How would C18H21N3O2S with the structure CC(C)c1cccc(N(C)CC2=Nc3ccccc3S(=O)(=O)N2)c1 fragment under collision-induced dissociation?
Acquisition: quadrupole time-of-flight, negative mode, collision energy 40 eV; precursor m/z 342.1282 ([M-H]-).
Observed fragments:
picco 116.037 int. 41 [C7H4N2-] | picco 130.053 int. 105 [C8H6N2-] | picco 194.015 int. 1000 [C8H6N2O2S-] | picco 326.096 int. 121 [C17H16N3O2S-] | picco 342.128 int. 421 [C18H20N3O2S-]
